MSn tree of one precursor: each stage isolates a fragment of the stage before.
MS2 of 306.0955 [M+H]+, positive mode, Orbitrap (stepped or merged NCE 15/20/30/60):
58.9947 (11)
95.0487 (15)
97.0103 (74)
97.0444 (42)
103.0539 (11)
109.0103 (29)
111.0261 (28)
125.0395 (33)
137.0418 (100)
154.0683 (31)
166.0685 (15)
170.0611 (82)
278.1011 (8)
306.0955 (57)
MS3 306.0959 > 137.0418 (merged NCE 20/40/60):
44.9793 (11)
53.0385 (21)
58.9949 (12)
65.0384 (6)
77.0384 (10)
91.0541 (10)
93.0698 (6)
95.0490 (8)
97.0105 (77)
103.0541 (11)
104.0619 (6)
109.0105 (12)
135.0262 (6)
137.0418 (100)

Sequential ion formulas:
C16H17FNO2S+ -(C8H8FNO2)-> C8H9S+
Formula	C16H16FNO2S
Smiles	O=C(COc1ccccc1F)NCC1(c2cccs2)CC1
